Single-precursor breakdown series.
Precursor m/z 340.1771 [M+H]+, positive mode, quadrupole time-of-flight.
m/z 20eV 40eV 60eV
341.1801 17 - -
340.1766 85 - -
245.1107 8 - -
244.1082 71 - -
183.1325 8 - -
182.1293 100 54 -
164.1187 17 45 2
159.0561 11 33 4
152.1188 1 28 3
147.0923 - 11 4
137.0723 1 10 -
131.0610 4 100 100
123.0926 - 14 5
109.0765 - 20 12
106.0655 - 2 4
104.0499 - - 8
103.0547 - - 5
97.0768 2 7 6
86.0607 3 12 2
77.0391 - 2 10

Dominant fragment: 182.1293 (C9H16N3O+) at low energy, 131.0610 (C8H7N2+) at high energy.
Interpreted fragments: 244.1082 C13H14N3O2+; 182.1293 C9H16N3O+; 164.1187 C9H14N3+; 159.0561 C9H7N2O+; 152.1188 C8H14N3+; 147.0923 C9H11N2+; 131.0610 C8H7N2+; 123.0926 C7H11N2+. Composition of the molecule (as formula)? C18H21N5O2. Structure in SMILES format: Cc1nn(C)cc1C1OCCC1NC(=O)Cc1ccc2cn[nH]c2c1. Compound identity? N-[(2R,3S)-2-(1,3-dimethyl-1H-pyrazol-4-yl)oxolan-3-yl]-2-(1H-indazol-6-yl)acetamide.
